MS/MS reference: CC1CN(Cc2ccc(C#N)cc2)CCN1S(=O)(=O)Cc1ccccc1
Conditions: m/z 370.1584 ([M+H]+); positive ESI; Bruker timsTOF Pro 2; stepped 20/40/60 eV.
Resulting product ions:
Low (below 5%)	65.0390 [C5H5+] 116.0501 [C8H6N+]
Mid (5-30%)	214.1345 [C13H16N3+] 306.1971 370.1588 [C20H24N3O2S+]
High (above 30% of base peak)	91.0549 [C7H7+]
Collision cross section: 192.5
